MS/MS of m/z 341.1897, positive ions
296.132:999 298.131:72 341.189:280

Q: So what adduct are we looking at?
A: [M+H]+
Q: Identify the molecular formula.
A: C17H28N2O3S
Q: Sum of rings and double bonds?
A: 5
Q: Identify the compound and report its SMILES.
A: CN(C)CC1CCN(CCOc2cccc(S(C)(=O)=O)c2)CC1
Q: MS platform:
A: Bruker timsTOF Pro 2
Q: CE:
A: 20 eV
Q: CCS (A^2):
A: 172.4
